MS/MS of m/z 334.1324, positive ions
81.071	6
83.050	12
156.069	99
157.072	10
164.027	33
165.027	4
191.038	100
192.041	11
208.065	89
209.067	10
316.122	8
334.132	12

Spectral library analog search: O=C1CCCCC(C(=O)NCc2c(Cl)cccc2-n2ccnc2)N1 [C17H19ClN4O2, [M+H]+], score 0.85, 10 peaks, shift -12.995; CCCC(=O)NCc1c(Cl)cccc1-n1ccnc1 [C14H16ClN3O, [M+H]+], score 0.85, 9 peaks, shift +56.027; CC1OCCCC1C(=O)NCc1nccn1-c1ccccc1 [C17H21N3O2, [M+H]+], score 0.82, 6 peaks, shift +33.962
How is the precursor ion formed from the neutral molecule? [M+H]+
Monoisotopic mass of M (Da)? 333.1244
Which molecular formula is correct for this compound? C17H20ClN3O2
functional_groups: amide, benzene ring, imidazole, aryl chloride
Structure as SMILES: N(Cc1c(Cl)cccc1-n1ccnc1)C(=O)CCC1CCOC1
Instrument: Bruker timsTOF Pro 2
CE: 40 eV
Collision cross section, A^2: 170.8
